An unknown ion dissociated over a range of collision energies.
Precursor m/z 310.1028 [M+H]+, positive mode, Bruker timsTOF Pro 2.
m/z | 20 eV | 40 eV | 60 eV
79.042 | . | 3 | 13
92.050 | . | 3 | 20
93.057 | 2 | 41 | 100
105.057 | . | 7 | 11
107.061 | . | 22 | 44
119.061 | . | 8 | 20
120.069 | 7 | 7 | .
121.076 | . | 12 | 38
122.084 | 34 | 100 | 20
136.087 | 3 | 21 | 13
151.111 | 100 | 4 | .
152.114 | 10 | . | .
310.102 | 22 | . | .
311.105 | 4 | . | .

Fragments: 136.087 C7H10N3+; 122.084 C7H10N2+; 121.076 C7H9N2+; 119.061 C7H7N2+; 107.061 C6H7N2+; 105.057 C7H7N+; 92.050 C6H6N+; 79.042 C5H5N+
Formula: C14H16FN3O2S
Smiles: CN(C)c1ncccc1N(C)S(=O)(=O)c1ccc(F)cc1
